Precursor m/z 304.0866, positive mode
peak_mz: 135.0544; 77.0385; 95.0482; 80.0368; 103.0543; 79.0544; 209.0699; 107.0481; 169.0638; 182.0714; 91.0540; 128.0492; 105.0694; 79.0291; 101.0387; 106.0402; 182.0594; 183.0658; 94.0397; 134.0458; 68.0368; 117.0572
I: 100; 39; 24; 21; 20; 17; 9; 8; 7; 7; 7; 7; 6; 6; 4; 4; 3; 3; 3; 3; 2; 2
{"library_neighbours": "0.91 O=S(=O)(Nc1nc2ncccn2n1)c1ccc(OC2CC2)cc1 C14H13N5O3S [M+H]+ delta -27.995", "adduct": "[M+H]+", "neutral_mass": "303.0790", "candidate_formulas": "C13H19ClNO3P (+0.7 ppm), C13H13N5O2S (+1.1 ppm), C12H18ClN3O2S (-5.0 ppm), C13H18FNO2S2 (+10.0 ppm); 48 CHNOPSFCl formulas within 10 ppm", "formula": "C13H13N5O2S", "smiles": "CCc1ccc(S(=O)(=O)Nc2nc3ncccn3n2)cc1", "instrument": "Bruker timsTOF Pro 2", "collision_energy": "60 eV", "ccs": "168.8"}
